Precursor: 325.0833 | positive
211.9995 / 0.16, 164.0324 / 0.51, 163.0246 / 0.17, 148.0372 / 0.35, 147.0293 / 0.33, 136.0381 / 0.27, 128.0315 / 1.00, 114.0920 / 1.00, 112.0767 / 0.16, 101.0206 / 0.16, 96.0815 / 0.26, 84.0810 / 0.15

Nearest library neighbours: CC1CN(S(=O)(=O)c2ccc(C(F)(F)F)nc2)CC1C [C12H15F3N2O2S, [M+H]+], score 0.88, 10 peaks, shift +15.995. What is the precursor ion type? [M+H]+. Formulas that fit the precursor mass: C12H15F3N2O3S (+1.5 ppm), C15H17FN2OS2 (-1.9 ppm), C12H18ClF5S (+6.9 ppm), C7H18F2N4O4S2 (+7.0 ppm), C17H15ClF2O2 (+9.7 ppm); 87 CHNOPSFCl formulas within 10 ppm. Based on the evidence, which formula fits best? C12H15F3N2O3S. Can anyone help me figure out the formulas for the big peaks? 148.0372 C6H5F3N+; 114.0920 C6H12NO+; 96.0815 C6H10N+. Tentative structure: O=S(=O)(c1ccc(C(F)(F)F)nc1)N1CC(C)OCC1C. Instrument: Bruker timsTOF Pro 2. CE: 40 eV. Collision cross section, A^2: 166.3.
